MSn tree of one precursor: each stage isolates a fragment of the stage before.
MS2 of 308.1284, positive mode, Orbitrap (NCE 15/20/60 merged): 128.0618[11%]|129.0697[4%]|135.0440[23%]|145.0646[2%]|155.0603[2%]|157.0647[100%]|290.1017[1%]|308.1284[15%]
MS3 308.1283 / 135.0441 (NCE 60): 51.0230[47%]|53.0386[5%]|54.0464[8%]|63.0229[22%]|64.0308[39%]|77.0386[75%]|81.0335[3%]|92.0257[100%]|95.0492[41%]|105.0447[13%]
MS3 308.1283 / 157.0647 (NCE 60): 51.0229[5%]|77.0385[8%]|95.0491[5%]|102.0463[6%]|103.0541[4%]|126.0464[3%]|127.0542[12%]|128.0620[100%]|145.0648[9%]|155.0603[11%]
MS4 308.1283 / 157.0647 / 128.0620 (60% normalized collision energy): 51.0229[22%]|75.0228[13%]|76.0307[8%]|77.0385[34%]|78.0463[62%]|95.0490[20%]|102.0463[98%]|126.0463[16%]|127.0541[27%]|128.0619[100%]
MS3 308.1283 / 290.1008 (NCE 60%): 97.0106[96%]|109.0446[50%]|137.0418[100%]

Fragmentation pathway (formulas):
C19H18NO3+, minus C11H11NO gives C8H7O2+
C19H18NO3+, minus C8H9NO2 gives C11H9O+, minus CHO gives C10H8+
Adduct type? [M+H]+. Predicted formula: C19H17NO3. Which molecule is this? N-(4-(furan-3-yl)benzyl)-4-methoxybenzamide. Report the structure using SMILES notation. COc1ccc(C(=O)NCc2ccc(-c3ccoc3)cc2)cc1.
